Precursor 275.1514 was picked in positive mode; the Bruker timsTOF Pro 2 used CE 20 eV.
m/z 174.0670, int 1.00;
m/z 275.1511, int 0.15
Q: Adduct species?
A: [M+H]+
Q: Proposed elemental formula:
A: C14H18N4O2
Q: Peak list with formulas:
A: 174.0670 C9H8N3O+
Q: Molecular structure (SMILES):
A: Cn1ncc(C(=O)NCC2CCOC2)c1-n1cccc1
